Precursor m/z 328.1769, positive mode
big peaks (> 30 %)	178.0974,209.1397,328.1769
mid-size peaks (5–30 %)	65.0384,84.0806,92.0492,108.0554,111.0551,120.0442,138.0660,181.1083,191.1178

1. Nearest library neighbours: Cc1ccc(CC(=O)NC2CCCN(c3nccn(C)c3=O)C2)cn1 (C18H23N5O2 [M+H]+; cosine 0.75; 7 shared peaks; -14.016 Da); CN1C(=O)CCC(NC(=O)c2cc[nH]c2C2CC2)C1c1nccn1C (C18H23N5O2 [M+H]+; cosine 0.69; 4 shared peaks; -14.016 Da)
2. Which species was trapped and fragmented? [M+H]+
3. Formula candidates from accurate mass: C17H21N5O2 (+0.3 ppm), C14H25ClF3N3 (+2.2 ppm), C12H24F3N5S (-2.5 ppm); 14 CHNOPSFCl formulas within 5 ppm
4. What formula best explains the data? C17H21N5O2
5. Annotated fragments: 209.1397 C10H17N4O+; 178.0974 C9H12N3O+; 138.0660 C6H8N3O+; 120.0442 C7H6NO+; 65.0384 C5H5+
6. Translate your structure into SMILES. COc1nccnc1N1CCC(N(C)C(=O)Cc2cccnc2)C1
7. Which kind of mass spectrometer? Orbitrap ID-X, MSn scans merged into one pseudo-MS2
8. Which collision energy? NCE 20/30/40/60 merged
